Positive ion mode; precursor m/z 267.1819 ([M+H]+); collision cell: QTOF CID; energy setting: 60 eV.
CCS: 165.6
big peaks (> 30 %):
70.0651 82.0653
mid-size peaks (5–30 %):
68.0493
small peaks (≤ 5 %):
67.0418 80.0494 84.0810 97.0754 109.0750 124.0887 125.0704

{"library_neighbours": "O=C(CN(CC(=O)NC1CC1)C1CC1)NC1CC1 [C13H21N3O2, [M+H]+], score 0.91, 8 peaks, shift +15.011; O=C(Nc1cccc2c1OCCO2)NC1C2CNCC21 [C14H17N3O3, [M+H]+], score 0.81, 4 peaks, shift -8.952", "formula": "C13H22N4O2", "fragments": "125.0704 C6H9N2O+, 82.0653 C5H8N+, 80.0494 C5H6N+, 70.0651 C4H8N+, 68.0493 C4H6N+", "smiles": "CCCCc1nc(CN2CCCC2C(=O)NC)no1", "name": "1-[(5-butyl-1,2,4-oxadiazol-3-yl)methyl]-N-methylpyrrolidine-2-carboxamide"}
